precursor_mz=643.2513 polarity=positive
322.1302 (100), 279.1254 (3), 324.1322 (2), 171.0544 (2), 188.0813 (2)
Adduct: [2M+H]+
Formula: C17H15N5O2
Fragments: 322.1302 C17H16N5O2+, 279.1254 C16H15N4O+
Smiles: NC(=O)Nc1ccc(NC(=O)c2ccn(-c3ccccc3)n2)cc1
Instrument: Bruker timsTOF Pro 2
Collision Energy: 20 eV
Ccs: 263.9
